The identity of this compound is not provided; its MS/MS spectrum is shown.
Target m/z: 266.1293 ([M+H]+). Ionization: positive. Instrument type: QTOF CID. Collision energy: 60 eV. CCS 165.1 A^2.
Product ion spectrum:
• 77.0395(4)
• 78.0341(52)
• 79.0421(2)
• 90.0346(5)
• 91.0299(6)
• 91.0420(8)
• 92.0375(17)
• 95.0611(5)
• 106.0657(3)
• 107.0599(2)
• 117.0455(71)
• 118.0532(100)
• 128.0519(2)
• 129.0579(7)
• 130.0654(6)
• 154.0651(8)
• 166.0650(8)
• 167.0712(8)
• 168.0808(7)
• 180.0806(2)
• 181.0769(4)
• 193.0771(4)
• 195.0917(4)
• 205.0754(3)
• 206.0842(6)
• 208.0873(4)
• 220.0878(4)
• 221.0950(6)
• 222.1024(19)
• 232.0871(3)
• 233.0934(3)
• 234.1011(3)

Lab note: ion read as [M+H]+, so M = 266.1293 - 1.0073 = 265.1220 Da.
Accurate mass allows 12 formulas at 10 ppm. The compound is C16H15N3O (+1.9 ppm, 11 rings plus double bonds).
The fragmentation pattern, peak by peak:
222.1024 C14H12N3+, loss of C2H4O
130.0654 C9H8N+, loss of C7H8N2O
129.0579 C9H7N+, loss of C7H9N2O
118.0532 C7H6N2+, loss of C9H10NO
117.0455 C7H5N2+, loss of C9H11NO
91.0420 C6H5N+, loss of C10H11N2O
90.0346 C6H4N+, loss of C10H12N2O
Conclusion: N-(2-ethylphenyl)imidazo[1,2-a]pyridine-6-carboxamide, C16H15N3O, CCc1ccccc1NC(=O)c1ccc2nccn2c1.
